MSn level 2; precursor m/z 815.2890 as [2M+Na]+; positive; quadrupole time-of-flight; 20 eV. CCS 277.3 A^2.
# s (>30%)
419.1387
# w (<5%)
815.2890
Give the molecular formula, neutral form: C22H21FN2O4.
